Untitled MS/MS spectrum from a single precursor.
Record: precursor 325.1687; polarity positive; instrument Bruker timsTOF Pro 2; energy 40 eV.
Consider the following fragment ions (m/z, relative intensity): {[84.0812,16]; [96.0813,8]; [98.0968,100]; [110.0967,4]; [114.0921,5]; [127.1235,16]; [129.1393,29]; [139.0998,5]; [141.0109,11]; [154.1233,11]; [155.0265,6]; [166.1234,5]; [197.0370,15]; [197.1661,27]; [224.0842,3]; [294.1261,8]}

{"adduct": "[M+H]+", "neutral_mass": "324.1605", "precursor_ion": "C17H26ClN2O2+", "fragments": "197.1661 C11H21N2O+; 129.1393 C7H17N2+; 127.1235 C7H15N2+; 98.0968 C6H12N+; 84.0812 C5H10N+", "diagnostic_ions": "84.0812 = tetrahydropyridinium (piperidine type)", "formula": "C17H25ClN2O2", "rdbe": "6", "groups": "amide, secondary amine, benzene ring, piperidine, aryl chloride", "smiles": "N1(C(=O)CCCOc2ccccc2Cl)CCCC(CNC)C1"}
